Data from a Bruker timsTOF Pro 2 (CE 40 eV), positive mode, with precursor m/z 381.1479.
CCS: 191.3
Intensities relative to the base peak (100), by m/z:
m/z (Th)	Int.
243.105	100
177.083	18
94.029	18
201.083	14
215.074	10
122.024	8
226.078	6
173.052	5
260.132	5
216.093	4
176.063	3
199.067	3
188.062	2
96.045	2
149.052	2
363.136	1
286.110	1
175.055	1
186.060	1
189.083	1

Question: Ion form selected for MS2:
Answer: [M+H]+
Question: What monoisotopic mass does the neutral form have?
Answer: 380.1397
Question: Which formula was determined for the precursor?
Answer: C19H18FN6O2+
Question: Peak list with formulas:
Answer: 243.105 C13H12FN4+; 201.083 C12H10FN2+; 94.029 C5H4NO+
Question: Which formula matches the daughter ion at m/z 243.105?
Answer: C13H12FN4+
Question: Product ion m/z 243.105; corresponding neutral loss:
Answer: C6H6N2O2
Question: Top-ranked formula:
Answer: C19H17FN6O2
Question: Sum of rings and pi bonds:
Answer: 14
Question: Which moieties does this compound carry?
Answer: amide, nitrile, benzene ring, pyridine, pyrazole, aryl fluoride
Question: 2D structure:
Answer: N#Cc1c(CCCNC(=O)c2ncccc2O)nn(-c2ccc(F)cc2)c1N
